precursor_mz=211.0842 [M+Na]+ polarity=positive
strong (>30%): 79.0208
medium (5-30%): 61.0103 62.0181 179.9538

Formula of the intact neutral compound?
C11H12N2O
Ion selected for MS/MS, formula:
C11H12N2NaO+
Unsaturation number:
7
MS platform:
Orbitrap ID-X
Energy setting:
NCE 30
